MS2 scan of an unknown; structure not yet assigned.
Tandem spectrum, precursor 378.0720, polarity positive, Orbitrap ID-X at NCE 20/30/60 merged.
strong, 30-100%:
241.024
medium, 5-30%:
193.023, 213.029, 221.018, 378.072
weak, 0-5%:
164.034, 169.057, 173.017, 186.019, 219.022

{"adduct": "[M+H]+", "formula": "C17H13F2N3O3S", "smiles": "Cc1cc(C(F)F)nc2sc(C(=O)Nc3ccc4c(c3)OCO4)c(N)c12"}
